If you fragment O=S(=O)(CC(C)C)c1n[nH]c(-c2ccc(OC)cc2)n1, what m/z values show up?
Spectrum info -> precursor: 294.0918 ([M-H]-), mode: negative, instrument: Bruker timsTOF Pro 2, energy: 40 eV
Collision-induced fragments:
# Product m/z,int
102.0341,0.08
103.0182,0.03
118.0292,0.52
130.0296,1.00
146.0251,0.03
159.0444,0.02
279.0676,0.66
